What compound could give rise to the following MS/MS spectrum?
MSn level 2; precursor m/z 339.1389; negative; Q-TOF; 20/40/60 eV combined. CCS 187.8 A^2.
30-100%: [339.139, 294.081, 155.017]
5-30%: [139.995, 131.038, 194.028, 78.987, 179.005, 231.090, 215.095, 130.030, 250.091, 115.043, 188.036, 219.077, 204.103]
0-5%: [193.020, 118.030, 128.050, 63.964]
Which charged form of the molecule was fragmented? [M-H]-. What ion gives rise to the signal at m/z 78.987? CH3O2S-. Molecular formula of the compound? C16H24N2O4S. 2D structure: CC(C)CC(NC(=O)c1ccc(S(C)(=O)=O)cc1)C(=O)N(C)C.
